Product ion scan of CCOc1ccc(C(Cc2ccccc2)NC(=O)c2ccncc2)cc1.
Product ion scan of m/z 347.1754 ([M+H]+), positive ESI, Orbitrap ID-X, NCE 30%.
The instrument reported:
347.1752 = 140 "C22H23N2O2+"; 240.1383 = 23 "C16H18NO+"; 234.0443 = 51; 225.1275 = 51 "C16H17O+"; 150.0910 = 97 "C9H12NO+"; 123.0549 = 1000 "C6H7N2O+"; 80.0491 = 20 "C5H6N+"
